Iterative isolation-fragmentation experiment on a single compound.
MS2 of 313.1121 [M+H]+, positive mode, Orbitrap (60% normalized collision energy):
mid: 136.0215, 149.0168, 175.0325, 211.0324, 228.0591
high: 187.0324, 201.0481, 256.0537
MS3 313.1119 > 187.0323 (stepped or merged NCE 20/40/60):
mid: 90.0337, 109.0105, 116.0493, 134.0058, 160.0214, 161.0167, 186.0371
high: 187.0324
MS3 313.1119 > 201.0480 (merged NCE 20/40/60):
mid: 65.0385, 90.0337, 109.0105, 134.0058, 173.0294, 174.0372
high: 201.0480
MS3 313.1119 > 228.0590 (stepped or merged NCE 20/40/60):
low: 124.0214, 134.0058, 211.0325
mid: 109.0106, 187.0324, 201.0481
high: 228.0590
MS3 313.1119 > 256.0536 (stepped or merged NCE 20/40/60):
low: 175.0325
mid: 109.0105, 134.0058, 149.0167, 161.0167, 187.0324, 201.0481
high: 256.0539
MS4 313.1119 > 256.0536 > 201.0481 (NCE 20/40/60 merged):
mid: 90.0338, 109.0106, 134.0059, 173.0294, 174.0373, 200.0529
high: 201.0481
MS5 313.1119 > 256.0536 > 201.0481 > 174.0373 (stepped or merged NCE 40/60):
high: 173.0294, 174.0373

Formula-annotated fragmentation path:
C16H17N4OS+ -(C3H7N)-> C13H10N3OS+ -(C2HNO)-> C11H9N2S+ -(CHN)-> C10H8NS+
- Neutral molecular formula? C16H16N4OS
- Tentative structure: c1(-n2[nH]c(C)c(C(C)=NC3CC3)c2=O)nc2ccccc2s1
